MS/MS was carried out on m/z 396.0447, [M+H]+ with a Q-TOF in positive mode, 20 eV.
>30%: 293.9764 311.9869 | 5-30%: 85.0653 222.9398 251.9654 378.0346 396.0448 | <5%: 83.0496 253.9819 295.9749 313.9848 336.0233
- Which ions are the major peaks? 378.0346 C17H17BrNO4+; 311.9869 C12H11BrNO4+; 293.9764 C12H9BrNO3+; 251.9654 C10H7BrNO2+; 222.9398 C9H4BrO2+; 85.0653 C5H9O+
- Can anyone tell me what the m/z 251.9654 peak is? C10H7BrNO2+
- What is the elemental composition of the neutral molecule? C17H18BrNO5
- What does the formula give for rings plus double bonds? 9
- Identified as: 3-[1-(5-bromo-1-benzofuran-2-yl)-N-(oxan-4-yl)formamido]propanoic acid
- In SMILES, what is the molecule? O=C(O)CCN(C(=O)c1cc2cc(Br)ccc2o1)C1CCOCC1
